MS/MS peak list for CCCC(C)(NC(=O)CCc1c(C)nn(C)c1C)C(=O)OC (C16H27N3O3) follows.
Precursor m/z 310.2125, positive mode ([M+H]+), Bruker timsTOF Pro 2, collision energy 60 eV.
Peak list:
mz_values = { 123.0926, 137.1080, 82.0653, 111.0918, 86.0970 };
intensity_values = { 100, 6, 5, 4, 3 };
ann = ["C7H11N2+", "C8H13N2+", "C5H8N+", "C6H11N2+", "C5H12N+"]
